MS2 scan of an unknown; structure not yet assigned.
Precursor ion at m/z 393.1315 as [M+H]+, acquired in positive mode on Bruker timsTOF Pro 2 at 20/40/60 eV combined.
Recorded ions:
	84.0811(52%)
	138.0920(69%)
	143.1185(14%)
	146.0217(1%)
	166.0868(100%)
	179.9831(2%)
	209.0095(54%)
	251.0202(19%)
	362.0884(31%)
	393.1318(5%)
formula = C16H20ClF3N4O2
smiles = C1CCC(C(=O)NC)N(C(=O)CCNc2ncc(C(F)(F)F)cc2Cl)C1
